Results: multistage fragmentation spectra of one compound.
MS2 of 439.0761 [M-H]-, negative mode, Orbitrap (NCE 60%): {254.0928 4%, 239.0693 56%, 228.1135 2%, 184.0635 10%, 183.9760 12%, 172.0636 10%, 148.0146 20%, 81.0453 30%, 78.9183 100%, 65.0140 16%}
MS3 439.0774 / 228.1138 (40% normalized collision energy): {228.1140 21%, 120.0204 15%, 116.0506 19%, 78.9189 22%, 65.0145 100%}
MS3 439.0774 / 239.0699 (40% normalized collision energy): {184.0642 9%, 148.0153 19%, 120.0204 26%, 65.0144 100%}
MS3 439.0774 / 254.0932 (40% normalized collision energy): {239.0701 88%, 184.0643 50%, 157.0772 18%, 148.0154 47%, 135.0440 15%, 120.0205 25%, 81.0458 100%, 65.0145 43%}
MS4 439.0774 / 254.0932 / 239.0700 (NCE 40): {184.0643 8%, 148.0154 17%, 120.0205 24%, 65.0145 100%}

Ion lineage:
C21H20BrN4O2-, minus C8H6BrNO gives C13H14N3O-
C21H20BrN4O2-, minus C8H11BrN gives C13H9N3O2-
C21H20BrN4O2-, minus C7H8BrN gives C14H12N3O2-, minus CH3 gives C13H9N3O2-
Question: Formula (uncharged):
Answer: C21H21BrN4O2
Question: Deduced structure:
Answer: Cc1cc(Br)ccc1NC(=O)CN(C)C(=O)c1cc(Cc2ccccc2)[nH]n1
